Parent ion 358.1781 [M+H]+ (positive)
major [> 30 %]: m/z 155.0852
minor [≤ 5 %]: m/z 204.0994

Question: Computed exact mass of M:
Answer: 357.1704
Question: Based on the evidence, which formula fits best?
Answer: C22H22F3N
Question: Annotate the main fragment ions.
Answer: 204.0994 C10H13F3N+; 155.0852 C12H11+
Question: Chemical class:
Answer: Naphthalenes
Question: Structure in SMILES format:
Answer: c1ccc2cccc(C(C)NCCCc3cccc(C(F)(F)F)c3)c2c1
Question: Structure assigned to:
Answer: Cinacalcet
Question: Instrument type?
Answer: Orbitrap ID-X
Question: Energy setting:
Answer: NCE 20
